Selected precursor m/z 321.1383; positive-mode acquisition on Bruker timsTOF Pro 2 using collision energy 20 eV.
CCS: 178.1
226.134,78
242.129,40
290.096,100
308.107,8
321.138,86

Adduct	[M+H]+
Neutral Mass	320.1307
Candidate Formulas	C9H19F3N4O5 (+0.8 ppm), C15H20N4O2S (+1.0 ppm), C10H23F3N4S2 (-1.9 ppm), C12H18F6N2O (-4.1 ppm); 48 CHNOPSFCl formulas within 10 ppm
Formula	C15H20N4O2S
Fragments	290.096 C14H16N3O2S+; 226.134 C14H16N3+
Groups	aniline nitrogen; sulfonamide; benzene ring; piperidine; pyrazole
Smiles	S(=O)(=O)(NC)c1ccc(N2CCCC(c3ccn[nH]3)C2)cc1
